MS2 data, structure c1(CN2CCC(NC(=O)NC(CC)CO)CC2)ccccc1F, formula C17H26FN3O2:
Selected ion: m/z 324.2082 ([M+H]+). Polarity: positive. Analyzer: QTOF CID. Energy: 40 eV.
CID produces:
strong (>30%): 109.0456 [C7H6F+] 192.1192 [C12H15FN+]
medium (5-30%): 235.1250 [C13H16FN2O+]
Collision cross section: 177.5
